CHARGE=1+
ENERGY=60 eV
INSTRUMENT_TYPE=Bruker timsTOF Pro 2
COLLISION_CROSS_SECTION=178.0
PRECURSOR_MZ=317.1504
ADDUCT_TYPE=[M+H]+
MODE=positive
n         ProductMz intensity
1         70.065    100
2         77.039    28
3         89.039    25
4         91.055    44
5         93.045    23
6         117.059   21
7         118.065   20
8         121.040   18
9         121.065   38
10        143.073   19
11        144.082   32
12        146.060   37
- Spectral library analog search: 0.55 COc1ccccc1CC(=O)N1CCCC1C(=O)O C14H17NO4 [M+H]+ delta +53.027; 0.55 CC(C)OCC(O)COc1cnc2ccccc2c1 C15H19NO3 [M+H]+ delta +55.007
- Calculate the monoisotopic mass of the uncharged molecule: 316.1423
- Which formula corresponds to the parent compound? C17H20N2O4
- Can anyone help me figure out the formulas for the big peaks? 146.060 C9H8NO+; 144.082 C10H10N+; 121.065 C8H9O+; 91.055 C7H7+; 70.065 C4H8N+
- Give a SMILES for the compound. COC(=O)c1ccc(C)c(NC(=O)C2CC(=O)N(C3CC3)C2)c1
- What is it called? methyl 3-(1-cyclopropyl-5-oxopyrrolidine-3-amido)-4-methylbenzoate
